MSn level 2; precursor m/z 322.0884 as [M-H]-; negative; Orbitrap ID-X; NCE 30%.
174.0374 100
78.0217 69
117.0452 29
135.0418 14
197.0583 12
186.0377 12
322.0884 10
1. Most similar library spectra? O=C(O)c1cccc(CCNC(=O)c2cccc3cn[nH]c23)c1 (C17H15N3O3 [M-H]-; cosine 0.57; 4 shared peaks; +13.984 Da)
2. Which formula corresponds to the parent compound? C15H13N7S
3. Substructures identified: benzene ring; thiazole
4. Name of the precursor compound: N-[2-(4-phenyl-1,3-thiazol-2-yl)ethyl]tetraazolo[1,5-b]pyridazin-6-amine
5. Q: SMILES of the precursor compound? c1ccc(-c2csc(CCNc3ccc4nnnn4n3)n2)cc1
